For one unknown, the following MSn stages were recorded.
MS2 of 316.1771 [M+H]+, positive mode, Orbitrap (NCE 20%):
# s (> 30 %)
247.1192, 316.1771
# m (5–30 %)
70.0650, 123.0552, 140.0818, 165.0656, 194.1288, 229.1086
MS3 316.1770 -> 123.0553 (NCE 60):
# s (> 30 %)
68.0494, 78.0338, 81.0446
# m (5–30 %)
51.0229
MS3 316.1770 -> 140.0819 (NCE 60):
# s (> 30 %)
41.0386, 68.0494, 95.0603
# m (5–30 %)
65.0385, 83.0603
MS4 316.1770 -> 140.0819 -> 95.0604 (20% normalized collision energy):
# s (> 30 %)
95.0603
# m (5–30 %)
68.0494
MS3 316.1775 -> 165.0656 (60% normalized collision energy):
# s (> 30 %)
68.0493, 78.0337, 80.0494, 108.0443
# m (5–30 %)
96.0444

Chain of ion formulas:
C16H22N5O2+ -(C10H15N3O)-> C6H7N2O+
C16H22N5O2+ -(C10H12N2O)-> C6H10N3O+ -(CH3NO)-> C5H7N2+
C16H22N5O2+ -(C8H13N3)-> C8H9N2O2+
FORMULA	C16H21N5O2
NAME	2-(4-methyl-1H-pyrazol-1-yl)-N-({3-[(3S)-pyrrolidin-3-yloxy]pyridin-4-yl}methyl)acetamide
SMILES	Cc1cnn(CC(=O)NCc2ccncc2OC2CCNC2)c1
